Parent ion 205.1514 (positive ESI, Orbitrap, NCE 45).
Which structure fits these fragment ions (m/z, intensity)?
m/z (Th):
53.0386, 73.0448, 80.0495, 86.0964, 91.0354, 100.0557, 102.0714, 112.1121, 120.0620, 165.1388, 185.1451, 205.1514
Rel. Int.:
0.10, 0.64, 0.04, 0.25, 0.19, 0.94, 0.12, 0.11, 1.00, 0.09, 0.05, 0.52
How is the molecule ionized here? [M+H]+. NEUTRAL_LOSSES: C5H11N (piperidine) to 120.0620. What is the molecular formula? C10H18F2N2. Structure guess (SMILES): FC1(F)CNCCC1N1CCCCC1. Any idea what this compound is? 3',3'-Difluoro-1,4'-bipiperidine.
